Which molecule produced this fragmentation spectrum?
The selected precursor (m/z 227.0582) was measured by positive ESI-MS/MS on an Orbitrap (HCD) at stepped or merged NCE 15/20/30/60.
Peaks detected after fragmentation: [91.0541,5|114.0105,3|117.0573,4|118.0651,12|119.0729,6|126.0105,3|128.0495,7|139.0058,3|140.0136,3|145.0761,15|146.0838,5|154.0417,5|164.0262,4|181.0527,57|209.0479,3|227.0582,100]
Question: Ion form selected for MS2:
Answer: [M+H]+
Question: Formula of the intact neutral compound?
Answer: C10H11ClN2O2
Question: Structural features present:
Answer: carboxylic acid; aniline nitrogen; pyridine; pyrrolidine; aryl chloride
Question: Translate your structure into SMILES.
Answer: O=C(O)c1ccc(Cl)c(N2CCCC2)n1
